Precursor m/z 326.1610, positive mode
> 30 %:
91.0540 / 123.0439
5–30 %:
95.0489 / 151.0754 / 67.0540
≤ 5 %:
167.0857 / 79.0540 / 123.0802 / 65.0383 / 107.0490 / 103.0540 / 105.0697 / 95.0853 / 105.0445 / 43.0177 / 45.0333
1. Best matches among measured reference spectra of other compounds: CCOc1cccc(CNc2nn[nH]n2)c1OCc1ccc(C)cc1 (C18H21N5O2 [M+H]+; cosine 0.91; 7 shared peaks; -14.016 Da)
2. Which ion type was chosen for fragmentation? [M+H]+
3. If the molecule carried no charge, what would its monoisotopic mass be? 325.1539
4. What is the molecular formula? C17H19N5O2
5. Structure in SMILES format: CCOc1cccc(CNc2nn[nH]n2)c1OCc1ccccc1
6. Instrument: Orbitrap ID-X
7. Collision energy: 60% (normalized)
